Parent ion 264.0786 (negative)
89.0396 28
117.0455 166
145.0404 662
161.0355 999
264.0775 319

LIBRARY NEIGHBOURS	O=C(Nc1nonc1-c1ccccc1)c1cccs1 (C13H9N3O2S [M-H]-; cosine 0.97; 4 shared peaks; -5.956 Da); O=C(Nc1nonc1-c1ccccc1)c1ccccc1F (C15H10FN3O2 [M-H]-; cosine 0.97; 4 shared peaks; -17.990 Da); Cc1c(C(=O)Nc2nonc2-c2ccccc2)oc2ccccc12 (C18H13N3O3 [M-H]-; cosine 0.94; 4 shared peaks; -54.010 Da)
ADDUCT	[M-H]-
FORMULA	C15H11N3O2
FRAGMENTS	145.0404 C8H5N2O-, 117.0455 C7H5N2-
SMILES	O=C(Nc1nonc1-c1ccccc1)c1ccccc1
NAME	N-(4-phenyl-1,2,5-oxadiazol-3-yl)benzamide
INSTRUMENT	Bruker timsTOF Pro 2
COLLISION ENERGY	20 eV
